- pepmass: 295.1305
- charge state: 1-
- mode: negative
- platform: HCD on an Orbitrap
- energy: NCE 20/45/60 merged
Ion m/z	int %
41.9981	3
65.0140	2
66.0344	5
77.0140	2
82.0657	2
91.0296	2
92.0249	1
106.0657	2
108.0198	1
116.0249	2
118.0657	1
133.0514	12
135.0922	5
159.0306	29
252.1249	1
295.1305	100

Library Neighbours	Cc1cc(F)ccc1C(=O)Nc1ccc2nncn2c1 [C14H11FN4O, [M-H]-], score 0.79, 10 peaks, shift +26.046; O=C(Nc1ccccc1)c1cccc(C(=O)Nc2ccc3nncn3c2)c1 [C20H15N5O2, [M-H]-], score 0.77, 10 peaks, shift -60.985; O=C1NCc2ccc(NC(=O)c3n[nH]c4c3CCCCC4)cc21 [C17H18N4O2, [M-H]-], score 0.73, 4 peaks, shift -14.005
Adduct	[M-H]-
Formula	C15H16N6O
Groups	amide, pyridine, pyrazole
Smiles	n1cnc2ccc(NC(=O)c3c4c(nn3C)CCCC4)cn12
